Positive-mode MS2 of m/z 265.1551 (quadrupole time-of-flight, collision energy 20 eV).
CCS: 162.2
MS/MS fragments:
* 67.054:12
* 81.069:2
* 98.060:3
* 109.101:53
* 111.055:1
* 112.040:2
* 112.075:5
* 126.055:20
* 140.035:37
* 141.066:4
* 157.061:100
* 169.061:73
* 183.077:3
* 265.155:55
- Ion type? [M+H-H2O]+
- Suggest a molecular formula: C14H22N2O4
- In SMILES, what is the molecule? COCc1cc(C(=O)NCC(O)C2CCCCC2)no1
